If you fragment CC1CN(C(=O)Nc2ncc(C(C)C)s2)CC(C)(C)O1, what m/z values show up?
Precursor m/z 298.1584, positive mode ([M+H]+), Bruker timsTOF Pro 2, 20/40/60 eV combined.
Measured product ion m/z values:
pic 73.0649 / 10 <C4H9O+>; pic 112.1126 / 9 <C7H14N+>; pic 130.1233 / 63 <C7H16NO+>; pic 154.0203 / 11 <C6H6N2OS+>; pic 156.1026 / 6 <C8H14NO2+>; pic 169.0437 / 100 <C7H9N2OS+>; pic 171.0408 / 6; pic 298.1591 / 46 <C14H24N3O2S+>
